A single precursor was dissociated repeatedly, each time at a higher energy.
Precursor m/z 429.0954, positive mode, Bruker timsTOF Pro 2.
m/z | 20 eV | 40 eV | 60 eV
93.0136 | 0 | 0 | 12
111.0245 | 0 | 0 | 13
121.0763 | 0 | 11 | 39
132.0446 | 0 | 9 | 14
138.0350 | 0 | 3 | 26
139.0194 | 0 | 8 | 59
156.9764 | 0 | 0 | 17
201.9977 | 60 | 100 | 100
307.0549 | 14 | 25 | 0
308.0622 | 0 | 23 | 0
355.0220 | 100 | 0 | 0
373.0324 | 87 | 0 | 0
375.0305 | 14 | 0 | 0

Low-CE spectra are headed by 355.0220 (C14H12FN2O4S2+); high-CE spectra are headed by 201.9977 (C7H5FNO3S+).
- Adduct: [M+H]+
- Empirical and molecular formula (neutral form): C18H21FN2O5S2
- Candidate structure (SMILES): CC(C)(C)S(=O)(=O)Cc1cccc(NC(=O)c2ccc(S(N)(=O)=O)c(F)c2)c1
